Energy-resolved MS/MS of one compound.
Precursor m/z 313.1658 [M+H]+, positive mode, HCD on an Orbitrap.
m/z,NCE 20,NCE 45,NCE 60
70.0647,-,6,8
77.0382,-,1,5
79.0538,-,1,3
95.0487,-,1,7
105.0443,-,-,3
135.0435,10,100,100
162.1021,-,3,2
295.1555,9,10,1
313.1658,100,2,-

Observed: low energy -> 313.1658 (C17H21N4O2+) base peak; high energy -> 135.0435 (C8H7O2+) base peak.
Question: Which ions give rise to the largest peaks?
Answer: 295.1555 C17H19N4O+; 135.0435 C8H7O2+
Question: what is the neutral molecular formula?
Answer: C17H20N4O2
Question: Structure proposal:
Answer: c1cc(N2CCCC2)nc(CNC(=O)c2ccccc2OC)n1
